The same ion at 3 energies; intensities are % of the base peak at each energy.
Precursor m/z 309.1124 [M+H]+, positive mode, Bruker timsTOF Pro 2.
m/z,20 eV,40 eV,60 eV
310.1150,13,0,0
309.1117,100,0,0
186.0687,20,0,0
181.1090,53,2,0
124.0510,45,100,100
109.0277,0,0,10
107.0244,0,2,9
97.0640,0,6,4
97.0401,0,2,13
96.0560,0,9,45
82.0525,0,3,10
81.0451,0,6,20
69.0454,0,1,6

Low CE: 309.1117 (C14H18ClN4O2+) most intense. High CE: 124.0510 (C5H6N3O+) most intense.
FORMULA: C14H17ClN4O2
SMILES: CC(CNC(=O)Nc1cnn(C)c1)Oc1ccccc1Cl
